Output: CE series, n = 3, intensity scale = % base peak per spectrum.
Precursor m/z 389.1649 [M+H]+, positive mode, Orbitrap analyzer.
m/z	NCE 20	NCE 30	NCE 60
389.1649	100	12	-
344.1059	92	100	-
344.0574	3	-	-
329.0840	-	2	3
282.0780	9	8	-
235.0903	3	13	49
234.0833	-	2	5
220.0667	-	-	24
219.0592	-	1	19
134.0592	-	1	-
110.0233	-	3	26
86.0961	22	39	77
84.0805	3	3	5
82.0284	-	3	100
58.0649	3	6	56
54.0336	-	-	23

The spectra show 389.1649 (C19H25N4O3S+) as the strongest signal at low energy, with 82.0284 (C4H4NO+) taking its place at high energy.
{"fragments": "344.1059 C17H18N3O3S+; 235.0903 C12H15N2OS+; 220.0667 C11H12N2OS+; 219.0592 C11H11N2OS+; 110.0233 C5H4NO2+; 86.0961 C5H12N+; 82.0284 C4H4NO+; 58.0649 C3H8N+", "formula": "C19H24N4O3S", "smiles": "c1(C(=O)N(CCCN(C)C)c2nc3c(OC)ccc(C)c3s2)cc(C)no1"}
